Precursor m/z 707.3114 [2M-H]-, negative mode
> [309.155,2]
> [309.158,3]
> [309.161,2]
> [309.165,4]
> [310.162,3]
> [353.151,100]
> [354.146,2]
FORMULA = C20H22N2O4
PRECURSOR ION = C40H43N4O8-
GROUPS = carboxylic acid; amide; tertiary amine; benzene ring; morpholine
SMILES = O=C(O)c1cccc(C(=O)NCC(c2ccccc2)N2CCOCC2)c1
INSTRUMENT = Bruker timsTOF Pro 2
COLLISION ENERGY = 40 eV
CCS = 269.6
